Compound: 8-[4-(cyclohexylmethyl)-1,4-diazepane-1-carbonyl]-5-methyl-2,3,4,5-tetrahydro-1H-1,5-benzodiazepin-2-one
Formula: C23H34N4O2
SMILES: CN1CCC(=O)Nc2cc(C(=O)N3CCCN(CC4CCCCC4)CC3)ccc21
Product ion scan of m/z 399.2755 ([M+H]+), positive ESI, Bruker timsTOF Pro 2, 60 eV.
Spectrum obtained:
[106.066, 4] (C7H8N+)
[121.077, 11] (C7H9N2+)
[133.078, 46] (C8H9N2+)
[134.073, 4] (C7H8N3+)
[147.093, 9] (C9H11N2+)
[175.088, 14] (C10H11N2O+)
[203.082, 100] (C11H11N2O2+)
Ion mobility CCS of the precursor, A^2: 206.9
